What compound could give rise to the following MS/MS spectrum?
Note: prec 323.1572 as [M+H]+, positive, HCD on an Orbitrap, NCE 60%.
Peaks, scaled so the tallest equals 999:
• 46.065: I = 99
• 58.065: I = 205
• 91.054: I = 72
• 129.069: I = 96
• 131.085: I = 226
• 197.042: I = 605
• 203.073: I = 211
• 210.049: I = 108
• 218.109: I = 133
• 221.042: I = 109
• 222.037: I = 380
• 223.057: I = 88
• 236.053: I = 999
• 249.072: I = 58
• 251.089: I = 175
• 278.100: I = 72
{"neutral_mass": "322.1504", "precursor_ion": "C20H23N2S+", "fragments": "236.053 C15H10NS+, 222.037 C14H8NS+, 203.073 C15H9N+, 197.042 C13H9S+, 131.085 C10H11+", "diagnostic_ions": "58.065 = dimethyliminium", "formula": "C20H22N2S", "rdbe": "11", "groups": "tertiary amine, nitrile, benzene ring", "smiles": "CN(C)CCCC1c2ccccc2Sc2ccccc2C1C#N"}
